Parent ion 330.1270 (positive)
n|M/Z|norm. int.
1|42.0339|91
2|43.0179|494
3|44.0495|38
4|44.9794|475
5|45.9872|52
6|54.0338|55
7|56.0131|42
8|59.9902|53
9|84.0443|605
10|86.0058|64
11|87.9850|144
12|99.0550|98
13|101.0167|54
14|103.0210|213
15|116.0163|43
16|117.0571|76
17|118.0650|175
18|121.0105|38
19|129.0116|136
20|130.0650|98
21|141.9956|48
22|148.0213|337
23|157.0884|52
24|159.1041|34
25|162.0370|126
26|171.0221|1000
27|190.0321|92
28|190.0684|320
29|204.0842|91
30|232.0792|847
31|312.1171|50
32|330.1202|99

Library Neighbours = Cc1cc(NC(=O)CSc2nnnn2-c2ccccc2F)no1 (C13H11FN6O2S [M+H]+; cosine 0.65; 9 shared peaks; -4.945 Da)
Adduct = [M+H]+
Neutral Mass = 329.1198
Candidate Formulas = C17H19N3O2S (-0.2 ppm), C17H16F5N (-1.7 ppm), C12H19F4N3OS (+3.7 ppm), C10H22ClFN5O2P (+4.1 ppm); 26 CHNOPSFCl formulas within 5 ppm
Formula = C17H19N3O2S
Smiles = CCCn1cc(SCC(=O)Nc2cc(C)on2)c2ccccc21
Instrument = Orbitrap ID-X, MSn scans merged into one pseudo-MS2
Collision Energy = stepped or merged NCE 15/20/40/60
